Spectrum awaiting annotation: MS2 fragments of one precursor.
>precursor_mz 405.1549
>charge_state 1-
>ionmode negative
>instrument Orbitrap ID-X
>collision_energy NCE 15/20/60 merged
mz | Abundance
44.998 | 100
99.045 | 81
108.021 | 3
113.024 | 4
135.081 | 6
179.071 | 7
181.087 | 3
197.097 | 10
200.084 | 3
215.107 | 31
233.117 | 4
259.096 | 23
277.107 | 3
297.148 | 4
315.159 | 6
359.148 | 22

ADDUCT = [M+HCOO]-
NEUTRAL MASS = 360.1573
PRECURSOR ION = C21H25O8-
NEUTRAL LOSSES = CH2O2 (formic acid from the adduct) to 359.148
FORMULA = C20H24O6
CLASS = Terpene lactones
SMILES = C1(=C)C(=O)OC2C(OC(=O)C(C)=CC)C(C)=CC(=O)C=C(C)CC(O)C12
